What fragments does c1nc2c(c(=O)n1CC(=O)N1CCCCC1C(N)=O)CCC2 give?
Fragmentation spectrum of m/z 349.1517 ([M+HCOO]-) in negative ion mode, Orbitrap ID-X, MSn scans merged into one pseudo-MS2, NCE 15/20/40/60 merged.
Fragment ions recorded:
- +++, >30%: 153.0668 [C7H9N2O2-] / 149.0719 [C8H9N2O-] / 44.9979 / 41.9983 [CNO-]
- ++, 5-30%: 303.1462 [C15H19N4O3-] / 135.0561 [C7H7N2O-]
- +, <5%: 93.0455 [C5H5N2-]
